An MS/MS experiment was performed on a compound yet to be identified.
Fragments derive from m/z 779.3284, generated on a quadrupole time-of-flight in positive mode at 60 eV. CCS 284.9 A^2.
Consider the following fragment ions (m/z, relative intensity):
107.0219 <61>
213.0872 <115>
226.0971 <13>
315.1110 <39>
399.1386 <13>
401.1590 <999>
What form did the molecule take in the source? [2M+Na]+. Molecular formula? C21H22N4O3. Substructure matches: methoxy; aniline nitrogen; urea; benzene ring. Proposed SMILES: COc1ccc(-c2cnc(CNc3ccccc3CN3CCNC3=O)o2)cc1.
